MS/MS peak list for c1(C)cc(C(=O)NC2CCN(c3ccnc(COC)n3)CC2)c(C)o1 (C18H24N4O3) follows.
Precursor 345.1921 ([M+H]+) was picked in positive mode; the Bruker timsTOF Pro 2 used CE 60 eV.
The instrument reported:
m/z 242.092,2%  200.082,3%  174.103,3%  172.087,3%  152.082,12%  134.071,2%  123.044,100%  120.056,10%  95.050,5%  93.045,27%  82.066,24%  81.034,16%  80.050,5%.
CCS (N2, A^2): 193.0
